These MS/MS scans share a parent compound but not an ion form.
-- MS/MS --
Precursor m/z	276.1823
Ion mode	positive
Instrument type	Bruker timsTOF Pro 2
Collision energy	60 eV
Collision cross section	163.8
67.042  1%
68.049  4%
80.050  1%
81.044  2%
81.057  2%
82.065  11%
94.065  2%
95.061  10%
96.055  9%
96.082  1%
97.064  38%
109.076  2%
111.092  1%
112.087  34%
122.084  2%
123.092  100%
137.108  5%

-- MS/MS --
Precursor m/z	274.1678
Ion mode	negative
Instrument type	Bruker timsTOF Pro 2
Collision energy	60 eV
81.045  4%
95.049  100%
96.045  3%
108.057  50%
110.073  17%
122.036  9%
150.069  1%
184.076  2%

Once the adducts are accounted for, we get 275.1750 from 276.1823 as [M+H]+, 275.1751 from 274.1678 as [M-H]-.
1. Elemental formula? C14H21N5O
2. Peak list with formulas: from the [M+H]+ precursor, 137.108 C8H13N2+; 123.092 C7H11N2+; 112.087 C5H10N3+; 96.055 C4H6N3+; 95.061 C5H7N2+
3. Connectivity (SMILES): Cc1cc(NC(=O)CCc2c(C)nn(C)c2C)n(C)n1
